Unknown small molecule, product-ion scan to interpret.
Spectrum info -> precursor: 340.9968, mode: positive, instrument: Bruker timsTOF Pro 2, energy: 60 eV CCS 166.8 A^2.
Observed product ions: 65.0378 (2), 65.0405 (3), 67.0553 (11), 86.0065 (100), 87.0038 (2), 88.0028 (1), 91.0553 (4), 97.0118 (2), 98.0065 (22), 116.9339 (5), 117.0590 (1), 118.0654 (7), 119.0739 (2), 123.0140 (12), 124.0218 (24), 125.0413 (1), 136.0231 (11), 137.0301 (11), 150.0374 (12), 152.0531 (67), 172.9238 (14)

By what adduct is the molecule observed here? [M+H]+. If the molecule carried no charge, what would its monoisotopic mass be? 339.9881. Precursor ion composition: C13H14BrN2O2S+. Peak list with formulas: 172.9238 C5H2BrO2+; 152.0531 C8H10NS+; 150.0374 C8H8NS+; 137.0301 C7H7NS+; 124.0218 C6H6NS+; 123.0140 C6H5NS+; 98.0065 C4H4NS+; 86.0065 C3H4NS+. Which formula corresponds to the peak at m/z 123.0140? C6H5NS+. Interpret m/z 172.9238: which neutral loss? C8H12N2S. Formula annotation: C13H13BrN2O2S. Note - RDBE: 8. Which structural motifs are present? amide; furan; thiazole; aryl bromide. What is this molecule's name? 5-bromo-N-[1-(1,3-thiazol-2-yl)cyclopentyl]furan-2-carboxamide. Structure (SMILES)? O=C(NC1(c2nccs2)CCCC1)c1ccc(Br)o1.
